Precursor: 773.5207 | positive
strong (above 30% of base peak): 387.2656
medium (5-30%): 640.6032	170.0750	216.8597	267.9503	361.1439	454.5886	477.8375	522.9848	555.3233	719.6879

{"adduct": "[2M+H]+", "neutral_mass": "386.2569", "formula": "C23H34N2O3", "precursor_ion": "C46H69N4O6+", "instrument": "Bruker timsTOF Pro 2", "collision_energy": "20 eV", "ccs": "292.7"}
